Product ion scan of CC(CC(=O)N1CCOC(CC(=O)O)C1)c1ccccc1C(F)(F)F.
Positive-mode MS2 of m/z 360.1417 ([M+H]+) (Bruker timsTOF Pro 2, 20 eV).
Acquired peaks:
mz,Intensity
128.0712,9
146.0820,12
173.0579,3
187.0734,2
216.1028,3
300.1238,5
320.1299,3
340.1363,100
360.1431,23
